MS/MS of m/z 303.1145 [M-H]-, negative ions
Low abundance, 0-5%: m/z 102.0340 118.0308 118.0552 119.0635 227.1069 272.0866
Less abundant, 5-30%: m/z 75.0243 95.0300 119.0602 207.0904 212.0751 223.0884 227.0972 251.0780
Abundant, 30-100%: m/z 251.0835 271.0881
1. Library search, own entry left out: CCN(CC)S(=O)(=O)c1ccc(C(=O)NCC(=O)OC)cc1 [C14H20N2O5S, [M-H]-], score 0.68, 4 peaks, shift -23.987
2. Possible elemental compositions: C16H17FN2O3 (-1.8 ppm), C13H24ClF3S (-7.1 ppm), C12H21N2O5P (+9.8 ppm); 42 CHNOPSFCl formulas within 10 ppm
3. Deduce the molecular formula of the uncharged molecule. C16H17FN2O3
4. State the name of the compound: methyl 2-[(3,5-dimethyl-1H-pyrrol-2-yl)formamido]-2-(2-fluorophenyl)acetate
5. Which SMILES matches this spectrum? COC(=O)C(NC(=O)c1[nH]c(C)cc1C)c1ccccc1F
6. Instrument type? Bruker timsTOF Pro 2
7. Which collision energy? 20/40/60 eV combined
8. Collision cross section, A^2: 183.4
